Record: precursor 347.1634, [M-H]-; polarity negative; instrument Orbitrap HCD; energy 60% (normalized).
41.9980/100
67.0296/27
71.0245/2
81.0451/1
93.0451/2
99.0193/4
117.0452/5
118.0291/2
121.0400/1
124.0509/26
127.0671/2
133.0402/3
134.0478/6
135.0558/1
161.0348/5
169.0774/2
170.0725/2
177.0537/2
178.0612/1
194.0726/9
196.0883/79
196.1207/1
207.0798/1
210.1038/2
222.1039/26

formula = C16H21FN6O2
fragments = 133.0402 C7H5N2O-, 117.0452 C7H5N2-, 67.0296 C3H3N2-, 41.9980 CNO-
smiles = CC(C)c1nc(N2CCN(C(=O)c3cn(C)cn3)CC2)[nH]c(=O)c1F
